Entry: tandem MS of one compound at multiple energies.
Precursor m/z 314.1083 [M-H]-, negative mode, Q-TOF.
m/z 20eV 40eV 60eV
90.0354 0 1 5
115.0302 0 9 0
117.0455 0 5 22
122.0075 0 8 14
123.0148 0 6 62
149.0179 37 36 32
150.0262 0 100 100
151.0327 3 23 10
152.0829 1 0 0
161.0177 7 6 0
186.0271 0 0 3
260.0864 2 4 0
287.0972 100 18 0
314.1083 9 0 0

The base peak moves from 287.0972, C14H15N4OS-, at the lowest energy to 150.0262, C7H6N2S-, at the highest.
What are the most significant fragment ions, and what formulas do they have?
287.0972 C14H15N4OS-, 150.0262 C7H6N2S-, 149.0179 C7H5N2S-, 123.0148 C6H5NS-, 122.0075 C6H4NS-, 117.0455 C7H5N2-
Empirical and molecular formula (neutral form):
C15H17N5OS
In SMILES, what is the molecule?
Cc1n[nH]c(C)c1CC(=O)N1CCc2c(sc(N)c2C#N)C1
